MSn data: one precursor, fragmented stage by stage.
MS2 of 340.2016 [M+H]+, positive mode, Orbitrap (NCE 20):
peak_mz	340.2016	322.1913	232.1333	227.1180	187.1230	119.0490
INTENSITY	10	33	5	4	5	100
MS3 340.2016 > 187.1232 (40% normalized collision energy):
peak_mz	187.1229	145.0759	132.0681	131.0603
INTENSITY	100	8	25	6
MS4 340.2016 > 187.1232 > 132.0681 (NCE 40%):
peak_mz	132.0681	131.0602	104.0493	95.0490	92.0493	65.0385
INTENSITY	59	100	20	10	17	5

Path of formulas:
C20H26N3O2+ -(C8H11NO2)-> C12H15N2+ -(C4H7)-> C8H8N2+
{"formula": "C20H25N3O2", "class": "Anilides", "smiles": "Cc1ccc(C(=O)NCCCCCC(=O)Nc2ccccc2N)cc1"}
